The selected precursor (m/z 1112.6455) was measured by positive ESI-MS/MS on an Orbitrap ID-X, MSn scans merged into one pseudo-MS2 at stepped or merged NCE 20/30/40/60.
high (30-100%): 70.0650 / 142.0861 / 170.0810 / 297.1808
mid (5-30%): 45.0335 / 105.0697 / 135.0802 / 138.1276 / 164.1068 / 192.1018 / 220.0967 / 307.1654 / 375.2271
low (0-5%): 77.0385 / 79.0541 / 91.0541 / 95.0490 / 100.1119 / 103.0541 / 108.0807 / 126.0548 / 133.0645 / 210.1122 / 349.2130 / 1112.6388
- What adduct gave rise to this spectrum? [M+H]+
- Neutral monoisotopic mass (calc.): 1111.6417
- Which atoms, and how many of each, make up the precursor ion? C57H90N7O15+
- Which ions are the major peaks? 297.1808 C15H25N2O4+; 170.0810 C8H12NO3+; 142.0861 C7H12NO2+; 105.0697 C8H9+; 100.1119 C6H14N+; 79.0541 C6H7+; 70.0650 C4H8N+; 45.0335 C2H5O+
- m/z 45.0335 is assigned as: C2H5O+
- Lost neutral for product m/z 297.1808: C42H65N5O11
- Characteristic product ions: 70.0650 = pyrrolinium (proline/pyrrolidine immonium)
- State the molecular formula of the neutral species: C57H89N7O15
- DBE: 17
- What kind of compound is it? Organic acids and derivatives / Peptidomimetics
- Groups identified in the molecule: lactone, amide, lactam, ketone, alcohol, methoxy, benzene ring
- Proposed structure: CCC(C)C1NC(=O)C(NC(=O)C(CC(C)C)N(C)C(=O)C2CCCN2C(=O)C(C)O)C(C)OC(=O)C(Cc2ccc(OC)cc2)N(C)C(=O)C2CCCN2C(=O)C(CC(C)C)NC(=O)C(C)C(=O)C(C(C)C)OC(=O)CC1O
- Molecule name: Didemnin B
- Reported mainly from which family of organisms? Didemnidae
